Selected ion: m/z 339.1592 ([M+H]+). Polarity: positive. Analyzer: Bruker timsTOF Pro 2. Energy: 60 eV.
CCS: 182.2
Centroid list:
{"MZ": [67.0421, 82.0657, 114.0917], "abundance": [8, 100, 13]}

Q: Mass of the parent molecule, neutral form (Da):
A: 338.1510
Q: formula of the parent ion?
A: C16H24ClN4O2+
Q: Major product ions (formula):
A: 114.0917 C6H12NO+; 82.0657 C5H8N+; 67.0421 C4H5N+
Q: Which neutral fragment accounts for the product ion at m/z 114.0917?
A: C10H12ClN3O
Q: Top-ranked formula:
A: C16H23ClN4O2
Q: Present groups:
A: amide; methoxy; tertiary amine; aniline nitrogen; pyridine; piperazine; pyrrolidine
Q: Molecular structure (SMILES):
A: COC1CC(C(=O)N2CCN(c3ncccc3Cl)CC2)N(C)C1
